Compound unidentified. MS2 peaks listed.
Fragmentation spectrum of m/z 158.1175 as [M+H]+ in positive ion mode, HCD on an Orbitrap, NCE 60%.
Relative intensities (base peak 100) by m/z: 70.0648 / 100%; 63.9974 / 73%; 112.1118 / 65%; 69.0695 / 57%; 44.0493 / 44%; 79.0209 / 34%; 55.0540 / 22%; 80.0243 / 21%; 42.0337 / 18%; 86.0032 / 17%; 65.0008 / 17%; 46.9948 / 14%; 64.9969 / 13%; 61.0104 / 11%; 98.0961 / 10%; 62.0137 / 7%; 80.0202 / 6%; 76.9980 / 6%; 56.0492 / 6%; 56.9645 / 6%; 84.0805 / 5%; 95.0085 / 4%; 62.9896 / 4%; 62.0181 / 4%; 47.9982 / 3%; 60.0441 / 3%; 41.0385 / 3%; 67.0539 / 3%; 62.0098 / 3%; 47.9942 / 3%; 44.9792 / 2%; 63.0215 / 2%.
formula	C8H15NO2
smiles	CC1CCN(CC(=O)O)CC1
